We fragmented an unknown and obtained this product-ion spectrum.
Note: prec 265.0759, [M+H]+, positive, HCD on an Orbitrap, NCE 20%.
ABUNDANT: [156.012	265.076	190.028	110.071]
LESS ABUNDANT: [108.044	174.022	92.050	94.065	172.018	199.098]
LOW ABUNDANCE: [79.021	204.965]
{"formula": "C11H12N4O2S", "smiles": "Cc1ccnc(NS(=O)(=O)c2ccc(N)cc2)n1", "name": "sulfamerazine"}
